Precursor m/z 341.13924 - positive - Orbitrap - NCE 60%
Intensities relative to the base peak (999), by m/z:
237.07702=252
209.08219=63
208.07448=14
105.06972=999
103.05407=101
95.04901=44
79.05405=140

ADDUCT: [M+H]+
FRAGMENTS: 237.07702 C13H9N4O+, 209.08219 C12H9N4+, 105.06972 C8H9+, 103.05407 C8H7+, 79.05405 C6H7+
FORMULA: C21H16N4O
GROUPS: benzene ring, furan, imidazole
SMILES: c1ccc(CCn2c(-c3ccco3)nc3nc4ccccc4nc32)cc1
